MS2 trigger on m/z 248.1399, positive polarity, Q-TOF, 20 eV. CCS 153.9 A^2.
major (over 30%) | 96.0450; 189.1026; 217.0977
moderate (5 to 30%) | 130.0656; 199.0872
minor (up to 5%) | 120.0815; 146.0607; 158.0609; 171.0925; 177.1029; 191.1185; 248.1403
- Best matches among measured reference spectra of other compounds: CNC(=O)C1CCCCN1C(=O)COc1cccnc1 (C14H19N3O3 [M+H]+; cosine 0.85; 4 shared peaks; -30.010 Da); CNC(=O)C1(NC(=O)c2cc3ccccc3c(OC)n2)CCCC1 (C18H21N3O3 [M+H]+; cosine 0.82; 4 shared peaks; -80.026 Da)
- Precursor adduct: [M+H]+
- Top-ranked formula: C13H17N3O2
- Precursor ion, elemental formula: C13H18N3O2+
- Structure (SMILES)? CNC(=O)c1ccccc1NC1CCN(C)C1=O
